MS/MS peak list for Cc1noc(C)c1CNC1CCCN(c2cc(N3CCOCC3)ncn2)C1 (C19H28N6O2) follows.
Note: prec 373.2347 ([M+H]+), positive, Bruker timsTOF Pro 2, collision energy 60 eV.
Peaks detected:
- big peaks, >30%: 193.1096 [C9H13N4O+]	219.1250 [C11H15N4O+]	247.1557 [C13H19N4O+]
- mid-size peaks, 5-30%: 68.0503 [C4H6N+]	110.0608 [C6H8NO+]	137.0721 [C7H9N2O+]	147.0680 [C7H7N4+]	148.0733	149.0822 [C7H9N4+]	163.0970 [C8H11N4+]	175.1000	189.1125 [C10H13N4+]	203.1302 [C11H15N4+]	205.1093 [C10H13N4O+]	218.1145
- small peaks, <5%: 191.0942 [C9H11N4O+]
CCS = 190.8
